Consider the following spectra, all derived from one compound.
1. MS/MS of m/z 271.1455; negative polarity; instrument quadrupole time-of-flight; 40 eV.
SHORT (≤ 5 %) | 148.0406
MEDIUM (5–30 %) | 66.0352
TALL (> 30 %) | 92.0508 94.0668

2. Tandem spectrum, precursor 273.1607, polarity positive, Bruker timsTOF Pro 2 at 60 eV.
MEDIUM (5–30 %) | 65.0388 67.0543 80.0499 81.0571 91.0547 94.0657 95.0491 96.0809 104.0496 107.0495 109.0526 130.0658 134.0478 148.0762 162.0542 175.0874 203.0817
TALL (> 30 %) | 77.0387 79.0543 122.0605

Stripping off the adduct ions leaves 272.1528 from 271.1455 as [M-H]-; 272.1534 from 273.1607 as [M+H]+.
{"formula": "C16H20N2O2", "fragments": "from the [M+H]+ precursor, 122.0605 C7H8NO+, 94.0657 C6H8N+, 79.0543 C6H7+, 77.0387 C6H5+, 67.0543 C5H7+", "smiles": "CCOc1cc(NC(=O)C2(C#N)CCCC2)ccc1C"}
